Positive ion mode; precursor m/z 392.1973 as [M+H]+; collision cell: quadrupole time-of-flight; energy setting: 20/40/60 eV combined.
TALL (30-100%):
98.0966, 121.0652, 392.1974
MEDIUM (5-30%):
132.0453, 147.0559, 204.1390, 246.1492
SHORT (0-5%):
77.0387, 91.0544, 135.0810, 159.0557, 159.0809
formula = C23H25N3O3
name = 1-{2-[2-(4-methoxyphenyl)azepan-1-yl]-2-oxoethyl}-1,4-dihydrocinnolin-4-one
smiles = COc1ccc(C2CCCCCN2C(=O)Cn2ncc(=O)c3ccccc32)cc1
